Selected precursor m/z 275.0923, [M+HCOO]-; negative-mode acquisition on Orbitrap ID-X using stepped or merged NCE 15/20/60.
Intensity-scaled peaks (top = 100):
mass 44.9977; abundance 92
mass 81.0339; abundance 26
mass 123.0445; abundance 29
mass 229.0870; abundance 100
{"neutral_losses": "CH2O2 (formic acid from the adduct) to 229.0870", "formula": "C14H14O3", "class": "Stilbenes", "name": "Dihydroresveratrol", "smiles": "Oc1ccc(CCc2cc(O)cc(O)c2)cc1"}
